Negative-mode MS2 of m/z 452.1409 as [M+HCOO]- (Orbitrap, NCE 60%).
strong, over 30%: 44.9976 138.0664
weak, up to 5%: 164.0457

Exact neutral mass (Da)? 407.1427
Candidate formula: C18H22FN5O3S
Precursor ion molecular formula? C19H23FN5O5S-
